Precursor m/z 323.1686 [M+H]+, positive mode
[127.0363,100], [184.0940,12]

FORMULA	C16H20F2N4O
SMILES	CCN(CC(=O)Nc1c(C)n[nH]c1C)Cc1c(F)cccc1F
INSTRUMENT	Bruker timsTOF Pro 2
COLLISION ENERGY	40 eV
CCS	170.4
